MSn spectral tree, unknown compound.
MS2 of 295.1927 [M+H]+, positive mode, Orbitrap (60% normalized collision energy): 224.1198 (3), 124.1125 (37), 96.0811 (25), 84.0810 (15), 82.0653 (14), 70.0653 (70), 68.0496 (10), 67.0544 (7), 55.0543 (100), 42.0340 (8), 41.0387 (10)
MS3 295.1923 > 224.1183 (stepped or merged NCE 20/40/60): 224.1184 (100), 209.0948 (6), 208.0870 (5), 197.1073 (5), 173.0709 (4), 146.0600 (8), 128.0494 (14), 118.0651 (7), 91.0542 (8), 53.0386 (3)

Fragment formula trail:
C18H23N4+ -(C4H9N)-> C14H14N3+
Question: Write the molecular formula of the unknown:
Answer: C18H22N4
Question: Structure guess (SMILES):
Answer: c1ccc(-c2cnc(NC3CCN(C4CC4)CC3)cn2)cc1
